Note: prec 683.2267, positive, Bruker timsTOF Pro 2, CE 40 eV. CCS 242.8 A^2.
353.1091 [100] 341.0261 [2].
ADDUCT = [2M+Na]+
FORMULA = C15H17F3N2O3
